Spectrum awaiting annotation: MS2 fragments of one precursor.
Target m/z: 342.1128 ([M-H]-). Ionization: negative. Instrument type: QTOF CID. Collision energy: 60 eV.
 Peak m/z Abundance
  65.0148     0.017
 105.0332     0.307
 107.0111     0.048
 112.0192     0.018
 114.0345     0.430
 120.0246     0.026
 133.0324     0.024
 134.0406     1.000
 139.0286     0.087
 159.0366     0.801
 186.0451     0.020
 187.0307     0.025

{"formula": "C15H14FN7O2", "smiles": "CNC(=O)Cn1cc(NC(=O)c2cn(-c3ccc(F)cc3)nn2)cn1", "name": "1-(4-fluorophenyl)-N-{1-[(methylcarbamoyl)methyl]-1H-pyrazol-4-yl}-1H-1,2,3-triazole-4-carboxamide"}
